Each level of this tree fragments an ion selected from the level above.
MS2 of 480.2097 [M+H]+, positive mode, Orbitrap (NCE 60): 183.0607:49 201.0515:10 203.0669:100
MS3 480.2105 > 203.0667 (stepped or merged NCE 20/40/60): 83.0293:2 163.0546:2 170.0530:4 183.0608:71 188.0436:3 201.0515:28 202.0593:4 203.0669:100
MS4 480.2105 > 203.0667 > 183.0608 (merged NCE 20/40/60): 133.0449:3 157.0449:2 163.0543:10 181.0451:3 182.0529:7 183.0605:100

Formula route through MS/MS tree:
C27H28F2N3O3+ -(C14H19N3O3)-> C13H9F2+ -(FH)-> C13H8F+
{"formula": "C27H27F2N3O3", "smiles": "O=C(O)C(Cc1ccccc1)NC(=O)N1CCN(C(c2ccc(F)cc2)c2ccc(F)cc2)CC1"}
